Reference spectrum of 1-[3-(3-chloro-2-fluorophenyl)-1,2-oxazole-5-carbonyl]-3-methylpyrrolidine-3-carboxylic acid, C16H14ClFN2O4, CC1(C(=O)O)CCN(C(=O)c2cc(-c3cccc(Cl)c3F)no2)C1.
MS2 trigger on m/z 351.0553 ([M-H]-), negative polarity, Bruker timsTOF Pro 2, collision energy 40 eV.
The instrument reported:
INTENSE, above 30% of base peak: 140.028 175.990 [C9H3ClNO-] | MODERATE, 5-30%: 209.999 | FAINT, below 5%: 122.062 153.988
CCS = 190.4
